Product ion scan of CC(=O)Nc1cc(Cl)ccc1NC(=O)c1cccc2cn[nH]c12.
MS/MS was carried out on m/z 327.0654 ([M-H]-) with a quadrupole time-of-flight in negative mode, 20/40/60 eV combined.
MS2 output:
117.046: 29 (C7H5N2-); 165.022: 29 (C8H6ClN2-)
231.069: 214; 267.045: 999 (C14H8ClN4-)
285.055: 218 (C14H10ClN4O-); 327.066: 446 (C16H12ClN4O2-)
Ion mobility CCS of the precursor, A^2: 170.0
